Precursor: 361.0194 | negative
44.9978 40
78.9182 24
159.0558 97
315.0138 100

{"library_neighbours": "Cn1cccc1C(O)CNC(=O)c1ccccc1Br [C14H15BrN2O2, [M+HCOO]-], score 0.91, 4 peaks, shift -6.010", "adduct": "[M+HCOO]-", "formula": "C15H13BrN2O", "fragments": "315.0138 C15H12BrN2O-, 159.0558 C9H7N2O-, 78.9182 Br-", "name": "2-(4-bromophenyl)-2-methyl-2,3-dihydro-4(1H)-quinazolinone", "smiles": "CC1(c2ccc(Br)cc2)NC(=O)c2ccccc2N1", "instrument": "Orbitrap ID-X", "collision_energy": "merged NCE 15/20/60"}
